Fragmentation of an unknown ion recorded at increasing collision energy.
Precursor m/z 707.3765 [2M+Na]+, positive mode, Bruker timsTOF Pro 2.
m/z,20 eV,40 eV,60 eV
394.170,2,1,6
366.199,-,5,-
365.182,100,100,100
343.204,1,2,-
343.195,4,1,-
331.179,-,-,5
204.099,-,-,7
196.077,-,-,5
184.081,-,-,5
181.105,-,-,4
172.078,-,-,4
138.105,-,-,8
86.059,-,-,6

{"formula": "C20H26N2O3", "smiles": "Cc1ccc(-c2cc(CN3CCOCC3C3CCCC3O)on2)cc1"}
